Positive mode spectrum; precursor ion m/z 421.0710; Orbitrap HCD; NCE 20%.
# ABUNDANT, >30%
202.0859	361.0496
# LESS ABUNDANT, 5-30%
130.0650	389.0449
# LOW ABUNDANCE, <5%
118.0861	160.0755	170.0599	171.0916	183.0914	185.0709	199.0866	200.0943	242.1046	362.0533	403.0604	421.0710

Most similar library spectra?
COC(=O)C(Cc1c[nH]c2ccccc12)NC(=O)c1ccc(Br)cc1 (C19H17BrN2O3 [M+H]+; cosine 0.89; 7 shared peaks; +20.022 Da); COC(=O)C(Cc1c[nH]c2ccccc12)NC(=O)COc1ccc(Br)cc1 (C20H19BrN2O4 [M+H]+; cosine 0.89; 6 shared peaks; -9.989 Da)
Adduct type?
[M+H]+
Which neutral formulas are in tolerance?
C15H16F3N4O3PS (+1.0 ppm), C20H18Cl2N2O4 (-1.5 ppm), C16H18F6O2S2 (-3.6 ppm), C15H20ClF3O6S (+3.8 ppm); 157 CHNOPSFCl formulas within 5 ppm
State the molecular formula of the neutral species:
C20H18Cl2N2O4
Which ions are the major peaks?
389.0449 C19H15Cl2N2O3+, 361.0496 C18H15Cl2N2O2+, 202.0859 C12H12NO2+, 200.0943 C12H12N2O+, 130.0650 C9H8N+
Structurally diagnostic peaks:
130.0650 = indolylmethyl (quinolinium)
Q: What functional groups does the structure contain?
ester; amide; methoxy; benzene ring; indole; aryl chloride
Tentative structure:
COC(=O)C(Cc1c[nH]c2ccccc12)NC(=O)COc1ccc(Cl)cc1Cl
